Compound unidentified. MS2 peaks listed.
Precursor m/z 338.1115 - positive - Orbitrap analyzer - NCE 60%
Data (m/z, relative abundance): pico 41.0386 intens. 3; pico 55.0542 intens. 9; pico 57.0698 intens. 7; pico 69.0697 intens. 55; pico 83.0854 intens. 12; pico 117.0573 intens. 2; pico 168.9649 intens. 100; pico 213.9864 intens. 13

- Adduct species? [M+H]+
- What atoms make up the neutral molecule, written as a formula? C17H24BrNO
- Canonical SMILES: CC1CC(NC(=O)Cc2ccc(Br)cc2)CC(C)(C)C1
